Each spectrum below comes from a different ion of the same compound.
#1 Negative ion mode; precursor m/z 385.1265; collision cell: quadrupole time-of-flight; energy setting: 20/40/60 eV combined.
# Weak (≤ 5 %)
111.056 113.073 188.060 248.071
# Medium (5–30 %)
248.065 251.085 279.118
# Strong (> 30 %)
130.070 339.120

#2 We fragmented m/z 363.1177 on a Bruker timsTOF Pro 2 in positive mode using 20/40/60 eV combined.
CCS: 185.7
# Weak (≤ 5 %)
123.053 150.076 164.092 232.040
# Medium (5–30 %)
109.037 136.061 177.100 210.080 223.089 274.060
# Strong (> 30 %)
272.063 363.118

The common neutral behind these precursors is 340.1283 from 385.1265 as [M+HCOO]-, 340.1285 from 363.1177 as [M+Na]+.
Neutral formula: C16H24N2O2S2
Fragmentation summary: from the [M+HCOO]- precursor, 339.120 C16H23N2O2S2-; 279.118 C14H19N2O2S-; 251.085 C12H15N2O2S-; 248.065 C9H16N2O2S2-; 130.070 C6H12NS-
What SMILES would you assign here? CC1(C)CN(C(=O)NCCS(=O)Cc2ccccc2)CCS1
